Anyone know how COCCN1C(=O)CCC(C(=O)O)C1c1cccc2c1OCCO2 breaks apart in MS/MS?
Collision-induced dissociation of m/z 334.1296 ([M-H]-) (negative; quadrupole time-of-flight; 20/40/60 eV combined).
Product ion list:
122.0374 5 C7H6O2-
161.0609 7 C10H9O2-
163.0769 9 C10H11O2-
189.0559 6 C11H9O3-
215.0715 9 C13H11O3-
264.1244 17 C14H18NO4-
290.1400 100 C16H20NO4-
334.1297 81 C17H20NO6-
CCS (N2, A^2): 181.7
